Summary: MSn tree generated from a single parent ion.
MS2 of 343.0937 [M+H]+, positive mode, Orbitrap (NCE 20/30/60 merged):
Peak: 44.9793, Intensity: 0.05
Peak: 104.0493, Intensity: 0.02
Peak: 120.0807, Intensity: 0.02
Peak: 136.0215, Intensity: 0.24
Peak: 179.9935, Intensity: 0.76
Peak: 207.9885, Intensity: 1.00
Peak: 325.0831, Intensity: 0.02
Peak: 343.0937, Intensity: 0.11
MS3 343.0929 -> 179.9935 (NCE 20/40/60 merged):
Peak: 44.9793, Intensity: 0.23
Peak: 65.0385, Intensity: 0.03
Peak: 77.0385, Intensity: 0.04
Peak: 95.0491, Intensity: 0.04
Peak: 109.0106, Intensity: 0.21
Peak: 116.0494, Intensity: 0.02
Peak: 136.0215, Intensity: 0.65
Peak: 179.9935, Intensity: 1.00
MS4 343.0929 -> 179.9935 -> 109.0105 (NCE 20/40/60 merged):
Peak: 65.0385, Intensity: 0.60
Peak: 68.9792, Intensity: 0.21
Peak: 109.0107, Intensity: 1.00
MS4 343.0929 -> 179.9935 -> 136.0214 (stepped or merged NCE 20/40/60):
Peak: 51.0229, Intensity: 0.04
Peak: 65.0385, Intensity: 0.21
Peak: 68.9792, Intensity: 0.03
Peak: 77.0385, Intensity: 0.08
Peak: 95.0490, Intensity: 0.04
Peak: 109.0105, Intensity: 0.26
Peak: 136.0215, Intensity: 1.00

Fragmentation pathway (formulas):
C18H19N2OS2+ -(C10H13NO)-> C8H6NS2+ -(CS)-> C7H6NS+
Formula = C18H18N2OS2
Smiles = CCc1cccc(C)c1NC(=O)CSc1nc2ccccc2s1
